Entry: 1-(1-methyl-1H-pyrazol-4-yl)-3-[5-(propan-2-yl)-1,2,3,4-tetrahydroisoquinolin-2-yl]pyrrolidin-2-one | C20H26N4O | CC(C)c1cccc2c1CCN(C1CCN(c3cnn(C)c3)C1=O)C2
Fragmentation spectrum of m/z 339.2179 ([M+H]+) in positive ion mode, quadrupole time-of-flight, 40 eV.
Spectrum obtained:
intense (above 30% of base peak): m/z 110.072 [C5H8N3+]; 164.083 [C8H10N3O+]; 202.160 [C14H20N+]
moderate (5-30%): m/z 105.071 [C8H9+]; 117.071 [C9H9+]; 119.087 [C9H11+]; 131.086 [C10H11+]; 136.052 [C6H6N3O+]; 136.088 [C7H10N3+]; 143.086 [C11H11+]; 144.094 [C11H12+]; 147.118 [C11H15+]; 159.118 [C12H15+]; 160.114 [C11H14N+]; 165.114 [C8H13N4+]; 174.129 [C12H16N+]; 193.109 [C9H13N4O+]; 214.160 [C15H20N+]; 337.203
